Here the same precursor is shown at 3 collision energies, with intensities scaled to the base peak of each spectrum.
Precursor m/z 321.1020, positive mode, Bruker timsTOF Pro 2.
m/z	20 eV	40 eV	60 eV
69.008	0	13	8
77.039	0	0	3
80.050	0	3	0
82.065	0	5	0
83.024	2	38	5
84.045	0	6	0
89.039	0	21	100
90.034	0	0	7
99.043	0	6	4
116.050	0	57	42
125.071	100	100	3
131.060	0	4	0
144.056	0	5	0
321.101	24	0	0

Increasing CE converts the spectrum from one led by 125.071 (C6H9N2O+) to one led by 89.039 (C7H5+).
ADDUCT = [M+H]+
FORMULA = C14H16N4O3S
SMILES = Cc1cccc(S(=O)(=O)Nc2nnc(CC(C)C)o2)c1C#N
NAME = 2-cyano-3-methyl-N-[5-(2-methylpropyl)-1,3,4-oxadiazol-2-yl]benzene-1-sulfonamide
